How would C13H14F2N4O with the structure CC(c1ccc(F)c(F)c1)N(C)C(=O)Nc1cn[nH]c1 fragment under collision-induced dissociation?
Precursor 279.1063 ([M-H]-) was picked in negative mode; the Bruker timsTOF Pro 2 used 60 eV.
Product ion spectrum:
71.9998 8
73.0084 44
81.0088 3
82.0409 4
93.0151 100
108.0203 30
113.0214 70
152.0313 3
Ion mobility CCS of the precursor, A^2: 165.0
